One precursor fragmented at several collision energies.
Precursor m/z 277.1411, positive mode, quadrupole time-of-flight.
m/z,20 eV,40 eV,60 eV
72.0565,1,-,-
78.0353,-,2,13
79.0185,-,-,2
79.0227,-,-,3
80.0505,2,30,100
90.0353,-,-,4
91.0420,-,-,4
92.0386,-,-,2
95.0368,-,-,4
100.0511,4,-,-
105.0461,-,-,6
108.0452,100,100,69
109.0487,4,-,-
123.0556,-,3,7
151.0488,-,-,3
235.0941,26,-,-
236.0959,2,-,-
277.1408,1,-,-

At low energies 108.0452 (C6H6NO+) dominates the spectrum; 80.0505 (C5H6N+) does so at high energies.
1. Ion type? [M+H]+
2. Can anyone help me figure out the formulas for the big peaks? 235.0941 C9H11N6O2+; 108.0452 C6H6NO+; 80.0505 C5H6N+; 78.0353 C5H4N+
3. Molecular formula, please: C12H16N6O2
4. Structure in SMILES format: CC(C)Oc1ccc(CNC(=O)Cn2cnnn2)cn1
